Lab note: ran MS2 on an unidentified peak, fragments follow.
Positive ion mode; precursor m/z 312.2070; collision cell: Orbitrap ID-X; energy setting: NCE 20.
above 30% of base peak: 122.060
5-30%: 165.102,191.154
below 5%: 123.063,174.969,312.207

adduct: [M+H]+
neutral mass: 311.1998
formula: C19H25N3O
groups: amide, secondary amine, benzene ring, piperazine
smiles: CCc1ccc(C2CN(C(=O)c3cc(C)[nH]c3C)CCN2)cc1
